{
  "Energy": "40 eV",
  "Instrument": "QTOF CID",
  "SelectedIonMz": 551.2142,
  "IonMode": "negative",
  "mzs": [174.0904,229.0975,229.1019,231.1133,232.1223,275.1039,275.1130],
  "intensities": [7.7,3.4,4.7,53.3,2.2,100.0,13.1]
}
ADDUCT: [2M-H]-
FORMULA: C14H16N2O4
FRAGMENTS: 275.1039 C14H15N2O4-; 231.1133 C13H15N2O2-; 229.0975 C13H13N2O2-
GROUPS: carboxylic acid, amide, benzene ring
SMILES: C(=O)(O)CNC(=O)c1ccc2c(c1)CCN2C(=O)CC
